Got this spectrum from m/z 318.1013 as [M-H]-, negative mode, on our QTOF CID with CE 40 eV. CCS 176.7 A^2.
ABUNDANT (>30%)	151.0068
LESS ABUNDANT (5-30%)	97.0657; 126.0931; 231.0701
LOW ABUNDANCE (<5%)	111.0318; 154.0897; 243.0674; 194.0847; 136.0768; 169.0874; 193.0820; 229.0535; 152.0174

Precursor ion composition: C16H17ClN3O2-
What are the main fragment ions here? 231.0701 C13H12ClN2-; 151.0068 C7H4ClN2-; 126.0931 C7H12NO-; 97.0657 C6H9O-
Formula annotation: C16H18ClN3O2
Index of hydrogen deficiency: 9
Please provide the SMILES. CNC(=O)C12CCOCC1CN(c1cc(Cl)ccc1C#N)C2
